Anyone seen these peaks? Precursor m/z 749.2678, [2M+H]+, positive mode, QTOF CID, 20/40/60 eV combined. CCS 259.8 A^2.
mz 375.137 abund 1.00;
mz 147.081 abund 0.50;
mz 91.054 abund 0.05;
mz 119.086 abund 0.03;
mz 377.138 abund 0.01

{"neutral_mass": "374.1300", "formula": "C19H22N2O4S", "diagnostic_ions": "91.054 = benzyl/tropylium", "smiles": "CN(C)C(=O)c1ccc(S(=O)(=O)NCC2CCOc3ccccc32)cc1", "name": "4-{[(3,4-dihydro-2H-1-benzopyran-4-yl)methyl]sulfamoyl}-N,N-dimethylbenzamide"}
